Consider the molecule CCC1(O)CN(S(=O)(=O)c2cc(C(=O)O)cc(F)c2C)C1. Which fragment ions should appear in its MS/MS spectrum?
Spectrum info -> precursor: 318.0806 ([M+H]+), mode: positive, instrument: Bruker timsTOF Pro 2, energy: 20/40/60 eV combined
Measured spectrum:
{"peak_list": [[125.040, 100], [153.035, 68], [300.070, 41], [201.002, 32], [216.997, 27], [77.040, 24], [181.041, 24], [82.066, 21], [97.045, 15], [68.051, 12], [318.081, 10], [95.030, 10]]}
